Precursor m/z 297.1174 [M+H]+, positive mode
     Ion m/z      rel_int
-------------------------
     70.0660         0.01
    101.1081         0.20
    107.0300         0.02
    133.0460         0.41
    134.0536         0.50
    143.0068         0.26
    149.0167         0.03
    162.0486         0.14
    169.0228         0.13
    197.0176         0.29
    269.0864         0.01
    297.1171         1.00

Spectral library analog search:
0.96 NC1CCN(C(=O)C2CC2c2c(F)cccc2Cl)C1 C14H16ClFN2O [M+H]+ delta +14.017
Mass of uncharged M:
296.1092
Q: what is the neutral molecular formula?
C15H18ClFN2O
What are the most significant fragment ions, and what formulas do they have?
197.0176 C10H7ClFO+, 169.0228 C9H7ClF+, 143.0068 C7H5ClF+, 134.0536 C9H7F+, 133.0460 C9H6F+, 101.1081 C5H13N2+
Assign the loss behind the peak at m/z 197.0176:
C5H12N2
Does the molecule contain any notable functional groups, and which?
amide; secondary amine; benzene ring; pyrrolidine; aryl fluoride; aryl chloride
Candidate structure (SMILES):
C1NCCC1N(C)C(=O)C1CC1c1c(F)cccc1Cl
Substance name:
2-(2-chloro-6-fluorophenyl)-N-methyl-N-(pyrrolidin-3-yl)cyclopropane-1-carboxamide
Instrument:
Bruker timsTOF Pro 2
Collision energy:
stepped 20/40/60 eV
CCS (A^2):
169.9
